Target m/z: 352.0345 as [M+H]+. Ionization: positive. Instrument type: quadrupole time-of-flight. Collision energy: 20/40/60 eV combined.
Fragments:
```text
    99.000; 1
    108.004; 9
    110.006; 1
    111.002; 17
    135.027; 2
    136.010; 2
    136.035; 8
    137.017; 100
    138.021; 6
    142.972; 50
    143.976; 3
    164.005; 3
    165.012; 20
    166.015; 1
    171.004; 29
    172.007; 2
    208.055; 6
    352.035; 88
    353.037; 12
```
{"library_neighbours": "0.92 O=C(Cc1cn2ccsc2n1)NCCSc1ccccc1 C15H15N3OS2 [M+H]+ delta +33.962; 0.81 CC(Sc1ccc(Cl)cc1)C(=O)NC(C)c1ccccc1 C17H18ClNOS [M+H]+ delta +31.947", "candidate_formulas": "C15H14ClN3OS2 (+1.5 ppm), C9H16ClF2N3O3S2 (-5.0 ppm), C15H5N5O6 (+9.2 ppm); 124 CHNOPSFCl formulas within 10 ppm", "formula": "C15H14ClN3OS2", "fragments": "208.055 C9H10N3OS+, 171.004 C8H8ClS+, 165.012 C7H5N2OS+, 142.972 C6H4ClS+, 137.017 C6H5N2S+, 136.035 C8H8S+, 108.004 C6H4S+", "rdbe": "10", "groups": "amide; thioether; benzene ring; imidazole; thiazole; aryl chloride", "smiles": "O=C(Cc1cn2ccsc2n1)NCCSc1ccc(Cl)cc1", "name": "N-{2-[(4-chlorophenyl)sulfanyl]ethyl}-2-{imidazo[2,1-b][1,3]thiazol-6-yl}acetamide"}
